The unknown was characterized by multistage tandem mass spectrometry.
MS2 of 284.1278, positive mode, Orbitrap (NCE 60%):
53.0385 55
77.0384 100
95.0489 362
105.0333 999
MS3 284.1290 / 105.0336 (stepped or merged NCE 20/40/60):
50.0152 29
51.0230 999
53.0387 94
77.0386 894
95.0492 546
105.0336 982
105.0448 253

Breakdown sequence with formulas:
C17H18NO3+, minus C10H13NO2 gives C7H5O+
Adduct: [M+H]+
Formula: C17H17NO3
Smiles: O(C)C(=O)C(Cc1ccccc1)NC(=O)c1ccccc1
Name: N-Benzoyl-L-Phenylalanine Methyl Ester
